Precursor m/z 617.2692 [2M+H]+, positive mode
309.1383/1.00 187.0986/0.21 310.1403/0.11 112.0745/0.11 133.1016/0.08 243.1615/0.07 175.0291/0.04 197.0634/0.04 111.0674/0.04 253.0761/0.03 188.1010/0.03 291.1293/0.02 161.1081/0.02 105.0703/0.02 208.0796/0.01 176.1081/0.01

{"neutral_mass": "308.1307", "formula": "C14H20N4O2S", "rdbe": "7", "smiles": "CCc1n[nH]c(NS(=O)(=O)c2ccc(C(C)(C)C)cc2)n1", "instrument": "Bruker timsTOF Pro 2", "collision_energy": "60 eV", "ccs": "250.1"}
